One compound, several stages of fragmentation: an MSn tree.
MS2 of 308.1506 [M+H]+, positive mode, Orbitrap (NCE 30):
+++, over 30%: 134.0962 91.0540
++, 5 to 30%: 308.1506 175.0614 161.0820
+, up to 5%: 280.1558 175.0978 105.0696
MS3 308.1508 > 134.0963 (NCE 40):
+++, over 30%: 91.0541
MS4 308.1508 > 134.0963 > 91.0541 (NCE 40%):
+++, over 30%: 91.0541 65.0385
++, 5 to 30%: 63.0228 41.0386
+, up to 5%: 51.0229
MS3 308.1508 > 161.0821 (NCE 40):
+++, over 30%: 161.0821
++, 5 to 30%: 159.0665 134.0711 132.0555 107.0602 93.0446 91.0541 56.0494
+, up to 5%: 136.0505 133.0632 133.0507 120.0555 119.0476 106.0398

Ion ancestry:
C17H18N5O+ -(C8H6N4O)-> C9H12N+ -(C2H5N)-> C7H7+
C17H18N5O+ -(C9H9NO)-> C8H9N4+
Top-ranked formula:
C17H17N5O
Write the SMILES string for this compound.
O=C1CN(c2nccn3nccc23)CCN1Cc1ccccc1
